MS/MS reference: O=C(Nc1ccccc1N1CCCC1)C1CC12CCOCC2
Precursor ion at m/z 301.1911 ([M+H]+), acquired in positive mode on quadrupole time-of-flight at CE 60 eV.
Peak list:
161.1078	65	C10H13N2+
121.0767	86	C7H9N2+
119.0613	143	C7H7N2+
95.0499	42	C6H7O+
94.0660	52	C6H8N+
93.0705	93	C7H9+
91.0552	876	C7H7+
81.0708	43	C6H9+
79.0548	62	C6H7+
78.0479	38	C6H6+
77.0397	999	C6H5+
